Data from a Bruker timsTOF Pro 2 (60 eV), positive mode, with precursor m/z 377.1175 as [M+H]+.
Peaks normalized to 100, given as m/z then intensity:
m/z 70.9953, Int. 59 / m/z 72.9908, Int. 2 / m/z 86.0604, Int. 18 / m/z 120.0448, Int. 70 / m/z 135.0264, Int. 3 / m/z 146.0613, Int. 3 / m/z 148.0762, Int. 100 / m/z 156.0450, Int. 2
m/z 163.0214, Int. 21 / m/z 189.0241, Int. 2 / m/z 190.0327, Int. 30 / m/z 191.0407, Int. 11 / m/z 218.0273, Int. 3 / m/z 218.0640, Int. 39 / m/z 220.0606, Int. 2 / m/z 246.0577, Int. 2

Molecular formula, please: C18H20N2O5S. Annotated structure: CCOc1ccc(-c2nc(CC(=O)N3CCOC(C(=O)O)C3)cs2)cc1.
